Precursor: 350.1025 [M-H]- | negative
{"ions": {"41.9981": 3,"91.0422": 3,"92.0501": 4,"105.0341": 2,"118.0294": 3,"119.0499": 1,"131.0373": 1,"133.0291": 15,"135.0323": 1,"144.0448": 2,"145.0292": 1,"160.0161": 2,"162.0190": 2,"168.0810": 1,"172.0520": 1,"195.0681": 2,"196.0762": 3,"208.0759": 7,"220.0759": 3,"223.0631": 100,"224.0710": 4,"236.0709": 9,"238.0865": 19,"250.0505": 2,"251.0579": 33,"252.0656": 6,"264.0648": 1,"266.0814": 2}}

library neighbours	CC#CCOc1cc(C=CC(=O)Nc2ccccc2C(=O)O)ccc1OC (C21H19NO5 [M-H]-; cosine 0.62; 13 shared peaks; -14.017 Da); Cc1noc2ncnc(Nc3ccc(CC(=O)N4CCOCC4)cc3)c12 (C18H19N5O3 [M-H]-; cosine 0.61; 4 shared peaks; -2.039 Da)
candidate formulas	C14H18N5O4P (+0.4 ppm), C8H24Cl2N7O2P (-2.4 ppm), C20H17NO5 (-2.6 ppm); 46 CHNOPSFCl formulas within 5 ppm
formula	C20H17NO5
fragments	251.0579 C15H9NO3-; 238.0865 C15H12NO2-; 133.0291 C8H5O2-
diagnostic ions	41.9981 = cyanate
rdbe	13
smiles	C#CCOc1ccc(C=CC(=O)Nc2ccccc2C(=O)O)cc1OC
instrument	Orbitrap ID-X
collision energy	NCE 60%
